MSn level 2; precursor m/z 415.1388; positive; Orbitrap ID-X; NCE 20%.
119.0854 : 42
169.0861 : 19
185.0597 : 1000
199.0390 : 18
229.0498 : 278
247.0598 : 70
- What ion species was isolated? [M+H]+
- MolecularFormula: C22H22O8
- Assigned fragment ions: 247.0598 C13H11O5+; 229.0498 C13H9O4+; 185.0597 C12H9O2+
- Chemotaxonomic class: Lignan lactones / Podophyllotoxins
- List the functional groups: lactone; alcohol; methoxy; benzene ring
- Library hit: (-)-epipodophyllotoxin
- Output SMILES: COc1cc(C2c3cc4c(cc3C(O)C3COC(=O)C23)OCO4)cc(OC)c1OC
